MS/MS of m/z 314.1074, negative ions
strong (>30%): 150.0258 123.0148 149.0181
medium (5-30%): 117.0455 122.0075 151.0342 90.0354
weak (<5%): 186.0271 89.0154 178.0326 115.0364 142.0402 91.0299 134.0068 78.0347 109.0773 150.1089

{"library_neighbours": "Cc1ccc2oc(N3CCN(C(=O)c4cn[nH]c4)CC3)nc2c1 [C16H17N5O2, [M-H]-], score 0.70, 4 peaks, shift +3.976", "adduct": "[M-H]-", "neutral_mass": "315.1154", "formula": "C15H17N5OS", "fragments": "150.0258 C7H6N2S-, 149.0181 C7H5N2S-, 123.0148 C6H5NS-, 122.0075 C6H4NS-, 117.0455 C7H5N2-", "groups": "amide, nitrile, thiophene, pyrazole", "smiles": "Cc1n[nH]c(C)c1CC(=O)N1CCc2c(sc(N)c2C#N)C1", "instrument": "Bruker timsTOF Pro 2", "collision_energy": "60 eV", "ccs": "173.1"}
